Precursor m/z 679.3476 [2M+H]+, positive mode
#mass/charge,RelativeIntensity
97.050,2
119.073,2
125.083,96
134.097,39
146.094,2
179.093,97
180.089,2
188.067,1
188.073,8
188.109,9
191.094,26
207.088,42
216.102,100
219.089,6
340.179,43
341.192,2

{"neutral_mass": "339.1695", "formula": "C18H21N5O2", "smiles": "C1(=O)CC(C(=O)N2CCCn3ncnc32)CN1c1ccccc1CC", "instrument": "Bruker timsTOF Pro 2", "collision_energy": "60 eV", "ccs": "269.0"}
